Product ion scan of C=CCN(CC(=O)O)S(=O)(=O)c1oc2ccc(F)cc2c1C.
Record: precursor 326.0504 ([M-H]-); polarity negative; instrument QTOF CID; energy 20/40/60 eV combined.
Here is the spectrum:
masses = np.array([149.0410, 213.0032, 121.0463, 268.0448, 165.0360, 101.0397, 326.0509, 218.0991, 137.0409])
heights = np.array([100.0, 57.6, 43.5, 25.3, 12.1, 9.8, 6.2, 2.8, 2.6])
CCS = 168.7
